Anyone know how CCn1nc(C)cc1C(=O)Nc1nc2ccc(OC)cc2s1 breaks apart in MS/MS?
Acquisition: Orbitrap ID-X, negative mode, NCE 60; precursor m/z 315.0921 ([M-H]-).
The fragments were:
large, above 30% of base peak: 120.9987 [C6H3NS-], 135.9856, 162.9965 [C7H3N2OS-], 164.0043 [C7H4N2OS-], 190.9914 [C8H3N2O2S-]
medium, 5-30%: 41.9981 [CNO-], 57.9752, 148.9934, 150.0013 [C7H4NOS-], 164.9882, 191.0273 [C9H7N2OS-], 215.0278, 242.0387 [C12H8N3OS-], 285.0444 [C13H9N4O2S-], 300.0680 [C14H12N4O2S-]
small, below 5%: 81.0453 [C4H5N2-], 134.0354 [C6H4N3O-], 138.0014, 202.0201, 256.0547 [C13H10N3OS-]
